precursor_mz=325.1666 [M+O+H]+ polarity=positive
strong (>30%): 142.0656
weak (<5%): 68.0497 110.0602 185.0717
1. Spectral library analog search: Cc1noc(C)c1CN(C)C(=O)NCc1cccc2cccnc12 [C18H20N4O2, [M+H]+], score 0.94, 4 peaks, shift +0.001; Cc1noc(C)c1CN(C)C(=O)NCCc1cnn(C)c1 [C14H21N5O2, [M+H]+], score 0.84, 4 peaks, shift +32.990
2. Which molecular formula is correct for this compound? C18H20N4O
3. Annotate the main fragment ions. 185.0717 C11H9N2O+; 142.0656 C10H8N+
4. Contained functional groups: alcohol, benzene ring, pyridine, piperidine, imidazole
5. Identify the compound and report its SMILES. c1c(CO)c(N2CCC(n3ccnc3)CC2)nc2ccccc12
6. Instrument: Bruker timsTOF Pro 2
7. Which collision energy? 40 eV
8. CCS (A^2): 170.8
